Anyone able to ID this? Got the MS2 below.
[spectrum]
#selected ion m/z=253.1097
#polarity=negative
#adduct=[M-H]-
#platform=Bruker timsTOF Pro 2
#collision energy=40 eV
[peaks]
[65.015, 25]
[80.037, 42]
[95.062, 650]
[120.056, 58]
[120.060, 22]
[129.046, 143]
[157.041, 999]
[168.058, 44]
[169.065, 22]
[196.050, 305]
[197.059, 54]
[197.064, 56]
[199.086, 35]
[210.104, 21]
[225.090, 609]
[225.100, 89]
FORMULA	C14H14N4O
SMILES	CCc1cc(C(=O)Nc2ccc(CC#N)cc2)[nH]n1
